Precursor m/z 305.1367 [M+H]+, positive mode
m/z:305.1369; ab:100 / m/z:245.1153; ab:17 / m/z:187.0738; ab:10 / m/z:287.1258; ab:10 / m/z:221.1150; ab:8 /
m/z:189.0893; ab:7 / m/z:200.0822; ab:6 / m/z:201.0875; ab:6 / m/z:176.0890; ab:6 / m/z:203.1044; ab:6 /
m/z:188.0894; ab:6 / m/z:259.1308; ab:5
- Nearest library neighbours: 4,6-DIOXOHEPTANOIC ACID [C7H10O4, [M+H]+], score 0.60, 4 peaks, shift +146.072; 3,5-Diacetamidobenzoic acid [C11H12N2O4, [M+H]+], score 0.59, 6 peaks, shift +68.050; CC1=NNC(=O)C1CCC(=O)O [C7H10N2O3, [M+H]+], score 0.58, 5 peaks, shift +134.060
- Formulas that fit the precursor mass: C7H22Cl2N8O (+0.2 ppm), C13H16N6O3 (+3.4 ppm), C8H16F4N6O2 (+7.7 ppm), C8H14F2N10O (-8.5 ppm); 38 CHNOPSFCl formulas within 10 ppm
- Which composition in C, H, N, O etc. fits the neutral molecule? C13H16N6O3
- PRECURSOR_FORMULA: C13H17N6O3+
- Give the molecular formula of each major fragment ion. 287.1258 C13H15N6O2+; 245.1153 C11H13N6O+; 187.0738 C8H7N6+
- 2D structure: C1C(CC(=O)O)OCCN1c1ncnc(-n2cccn2)c1N
- Which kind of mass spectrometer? Bruker timsTOF Pro 2
- Which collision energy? stepped 20/40/60 eV
